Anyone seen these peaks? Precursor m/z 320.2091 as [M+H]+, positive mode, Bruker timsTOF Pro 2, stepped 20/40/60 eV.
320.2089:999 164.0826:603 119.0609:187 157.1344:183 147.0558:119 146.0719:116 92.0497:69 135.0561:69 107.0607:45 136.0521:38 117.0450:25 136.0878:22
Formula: C16H25N5O2
Smiles: O=C(c1cn[nH]c1C1CCNC1)N1CCN(C2CCOC2)CC1
